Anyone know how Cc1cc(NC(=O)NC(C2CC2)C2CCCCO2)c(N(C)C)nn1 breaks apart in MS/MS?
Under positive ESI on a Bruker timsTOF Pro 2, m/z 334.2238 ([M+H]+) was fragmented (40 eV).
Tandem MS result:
93.045	34 (C5H5N2+);
110.072	68 (C5H8N3+);
125.095	28 (C8H13O+);
138.091	113 (C8H12NO+);
151.098	30 (C7H11N4+);
153.114	999 (C7H13N4+);
179.093	153 (C8H11N4O+)
Collision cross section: 182.9
